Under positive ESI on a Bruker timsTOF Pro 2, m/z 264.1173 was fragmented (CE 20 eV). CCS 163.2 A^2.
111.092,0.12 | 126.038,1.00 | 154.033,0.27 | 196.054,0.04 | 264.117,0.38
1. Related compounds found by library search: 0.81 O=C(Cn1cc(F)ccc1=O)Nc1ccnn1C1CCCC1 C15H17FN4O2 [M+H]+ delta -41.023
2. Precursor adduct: [M+H]+
3. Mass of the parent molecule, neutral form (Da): 263.1092
4. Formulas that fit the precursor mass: C10H18FN3O2S (-1.3 ppm), C13H17N3OS (+3.0 ppm), C10H15F6N (-3.2 ppm), C8H17F4N3S (+8.0 ppm); 19 CHNOPSFCl formulas within 10 ppm
5. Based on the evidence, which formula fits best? C13H17N3OS
6. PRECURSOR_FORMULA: C13H18N3OS+
7. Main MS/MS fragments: 196.054 C8H10N3OS+; 126.038 C6H8NS+; 111.092 C6H11N2+
8. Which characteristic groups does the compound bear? thiazole
9. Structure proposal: CCc1nc(Cc2nc(C3CCCC3)no2)cs1
